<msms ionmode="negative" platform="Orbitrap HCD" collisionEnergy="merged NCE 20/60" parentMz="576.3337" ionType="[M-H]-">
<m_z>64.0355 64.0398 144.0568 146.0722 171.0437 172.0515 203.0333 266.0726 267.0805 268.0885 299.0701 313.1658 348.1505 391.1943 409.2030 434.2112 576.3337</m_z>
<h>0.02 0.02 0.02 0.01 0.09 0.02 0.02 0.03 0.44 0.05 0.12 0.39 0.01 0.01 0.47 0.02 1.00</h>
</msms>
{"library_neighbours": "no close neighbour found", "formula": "C33H44FN5O3", "fragments": "409.2030 C26H25N4O-; 313.1658 C17H21N4O2-", "name": "Belizatinib", "smiles": "CC(C)NC(=O)C1CCC(n2c(NC(=O)c3ccc(F)cc3)nc3ccc(CN4CCC(C(C)(C)O)CC4)cc32)CC1"}
